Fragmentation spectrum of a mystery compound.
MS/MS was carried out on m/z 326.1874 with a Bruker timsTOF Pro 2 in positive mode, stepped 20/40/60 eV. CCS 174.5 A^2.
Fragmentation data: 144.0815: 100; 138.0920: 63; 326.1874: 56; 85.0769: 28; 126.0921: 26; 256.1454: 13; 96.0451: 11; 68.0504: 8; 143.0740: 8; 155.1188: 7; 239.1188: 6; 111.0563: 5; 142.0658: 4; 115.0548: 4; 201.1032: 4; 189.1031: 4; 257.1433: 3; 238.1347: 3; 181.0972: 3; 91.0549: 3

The [M+H]+ assignment implies a neutral mass of 326.1874 - 1.0073 = 325.1801 Da.
Note: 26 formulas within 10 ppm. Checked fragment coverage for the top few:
C16H24FN3O3 -0.1 ppm, 90%
C9H24FN9OS -2.3 ppm, 90%
C19H23N3O2 +3.4 ppm, 100%
C9H21F2N9O2 +4.6 ppm, 97%
C12H20FN9O +8.1 ppm, 99%
Result: C19H23N3O2 (+3.4 ppm, RDBE 10). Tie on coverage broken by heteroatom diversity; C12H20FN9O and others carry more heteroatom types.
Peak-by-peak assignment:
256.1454 C15H18N3O+, loss of C4H6O
155.1188 C8H15N2O+, loss of C11H9NO
144.0815 C10H10N+, loss of C9H14N2O2
143.0740 C10H9N+, loss of C9H15N2O2
138.0920 C8H12NO+, loss of C11H12N2O
126.0921 C7H12NO+, loss of C12H12N2O
96.0451 C5H6NO+, loss of C14H18N2O
85.0769 C4H9N2+, loss of C15H15NO2
68.0504 C4H6N+, loss of C15H18N2O2
For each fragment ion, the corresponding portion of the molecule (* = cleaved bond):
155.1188 *NCc1oc(CCC)nc1C
144.0815 *Cc1c[nH]c2c(C)cccc12
143.0740 *Cc1c[nH]c2c(C)cccc12
138.0920 *Cc1oc(CCC)nc1C
Final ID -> CCCc1nc(C)c(CNC(=O)Cc2c[nH]c3c(C)cccc23)o1 | C19H23N3O2
